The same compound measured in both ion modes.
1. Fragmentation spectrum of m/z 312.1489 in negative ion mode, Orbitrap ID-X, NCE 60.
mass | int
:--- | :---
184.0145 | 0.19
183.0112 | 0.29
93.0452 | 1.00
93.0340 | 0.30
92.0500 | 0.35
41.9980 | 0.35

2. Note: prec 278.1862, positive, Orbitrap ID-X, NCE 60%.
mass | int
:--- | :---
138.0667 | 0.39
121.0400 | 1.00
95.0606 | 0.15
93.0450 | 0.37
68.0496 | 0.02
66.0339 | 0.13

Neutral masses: 277.1795 from 312.1489 as [M+Cl]-; 277.1789 from 278.1862 as [M+H]+.
1. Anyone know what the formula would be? C15H23N3O2
2. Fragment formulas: from the [M+Cl]- precursor, 93.0452 C5H5N2-; 41.9980 CNO-
3. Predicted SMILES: Cc1nnccc1C(=O)NC1(CO)CCCCCCC1
